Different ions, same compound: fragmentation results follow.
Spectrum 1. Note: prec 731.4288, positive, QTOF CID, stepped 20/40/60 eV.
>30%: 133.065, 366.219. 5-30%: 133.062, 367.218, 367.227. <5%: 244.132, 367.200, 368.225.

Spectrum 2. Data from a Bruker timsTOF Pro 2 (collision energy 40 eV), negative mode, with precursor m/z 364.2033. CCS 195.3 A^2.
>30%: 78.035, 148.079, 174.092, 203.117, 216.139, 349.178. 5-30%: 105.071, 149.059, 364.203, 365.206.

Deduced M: 365.2108 from 731.4288 as [2M+H]+; 365.2106 from 364.2033 as [M-H]-.
Question: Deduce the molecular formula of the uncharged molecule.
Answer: C22H27N3O2
Question: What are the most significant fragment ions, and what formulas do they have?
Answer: from the [2M+H]+ precursor, 366.219 C22H28N3O2+, 244.132 C15H18NO2+, 133.065 C9H9O+
Question: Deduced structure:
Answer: Cc1cc(C)cc(C(=O)N2CCCC(C(=O)NC(C)c3ccncc3)C2)c1
